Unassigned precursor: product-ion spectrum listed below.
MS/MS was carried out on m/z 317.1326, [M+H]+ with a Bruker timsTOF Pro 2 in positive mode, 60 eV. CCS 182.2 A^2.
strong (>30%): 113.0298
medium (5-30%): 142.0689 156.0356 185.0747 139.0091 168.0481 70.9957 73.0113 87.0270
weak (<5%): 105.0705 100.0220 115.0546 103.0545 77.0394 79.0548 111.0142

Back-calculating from [M+H]+, 317.1326 - 1.0073 yields a neutral mass of 316.1253 Da.
Entry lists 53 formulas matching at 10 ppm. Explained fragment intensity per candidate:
C14H21FN2O3S -1.2 ppm, 91%
C17H20N2O2S +2.5 ppm, 91%
C10H17FN8OS +7.3 ppm, 91%
Fragment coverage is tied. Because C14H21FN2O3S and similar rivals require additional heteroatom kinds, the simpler C17H20N2O2S is chosen (+2.5 ppm; RDBE 9).
Key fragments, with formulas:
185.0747 C8H13N2OS+, loss of C9H8O
168.0481 C8H10NOS+, loss of C9H11NO
156.0356 C6H8N2OS+, loss of C11H13O
142.0689 C7H12NS+, loss of C10H9NO2
139.0091 C6H5NOS+, loss of C11H16NO
115.0546 C9H7+, loss of C8H14N2O2S
113.0298 C5H7NS+, loss of C12H14NO2
105.0705 C8H9+, loss of C9H12N2O2S
100.0220 C4H6NS+, loss of C13H15NO2
Suggested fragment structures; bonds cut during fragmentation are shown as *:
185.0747 *NC(=O)c1sc(CCC)nc1C
168.0481 *C(=O)c1sc(CCC)nc1C
156.0356 *Cc1nc(C)c(C(=O)N*)s1
142.0689 *c1sc(CCC)nc1C
Annotation: CCCc1nc(C)c(C(=O)NC2c3ccccc3CC2O)s1, C17H20N2O2S
